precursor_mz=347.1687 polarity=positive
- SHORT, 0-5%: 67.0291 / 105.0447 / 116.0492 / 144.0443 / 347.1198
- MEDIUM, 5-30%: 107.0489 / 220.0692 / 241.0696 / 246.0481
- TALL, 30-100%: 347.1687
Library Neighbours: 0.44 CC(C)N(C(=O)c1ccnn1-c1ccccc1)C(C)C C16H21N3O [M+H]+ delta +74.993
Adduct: [M+Na]+
Candidate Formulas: C15H24N4O4 (-0.9 ppm), C15H30ClFN2S (-2.3 ppm), C12H25FN4O5 (-4.4 ppm), C16H20N8 (-5.0 ppm); 13 CHNOPSFCl formulas within 5 ppm
Formula: C15H24N4O4
Fragments: 246.0481 C9H9N3NaO4+; 241.0696 C10H10N4NaO2+; 220.0692 C8H11N3NaO3+
Groups: ester, methoxy, urea, imidazole
Smiles: COC(=O)c1c(NC(=O)NCCCC(C)C)nc2n1CCOC2
Instrument: Orbitrap ID-X, MSn scans merged into one pseudo-MS2
Collision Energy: stepped or merged NCE 20/40/45/60
